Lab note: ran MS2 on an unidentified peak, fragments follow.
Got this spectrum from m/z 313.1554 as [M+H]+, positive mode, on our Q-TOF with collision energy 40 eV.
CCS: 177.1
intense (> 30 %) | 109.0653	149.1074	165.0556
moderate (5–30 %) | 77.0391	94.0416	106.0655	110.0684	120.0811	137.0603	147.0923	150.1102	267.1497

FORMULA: C18H20N2O3
GROUPS: carboxylic acid, methoxy, tertiary amine, benzene ring, pyridine, pyrrolidine
SMILES: COc1cccc(C(C(=O)O)N2CCC(c3cccnc3)C2)c1
